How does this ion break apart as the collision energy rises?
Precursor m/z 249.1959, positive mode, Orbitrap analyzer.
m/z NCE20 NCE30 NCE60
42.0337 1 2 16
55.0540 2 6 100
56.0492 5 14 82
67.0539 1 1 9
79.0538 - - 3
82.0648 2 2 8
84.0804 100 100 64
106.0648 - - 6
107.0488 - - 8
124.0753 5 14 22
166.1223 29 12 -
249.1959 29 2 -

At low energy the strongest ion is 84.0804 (C5H10N+), but at high energy 55.0540 (C4H7+) outgrows it.
adduct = [M+H]+
fragments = 166.1223 C10H16NO+, 124.0753 C7H10NO+, 84.0804 C5H10N+, 56.0492 C3H6N+, 55.0540 C4H7+, 42.0337 C2H4N+
formula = C15H24N2O
smiles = Cc1cc(N)c(OC(C)C)cc1C1CCNCC1
name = 2-isopropoxy-5-methyl-4-(piperidin-4-yl)aniline
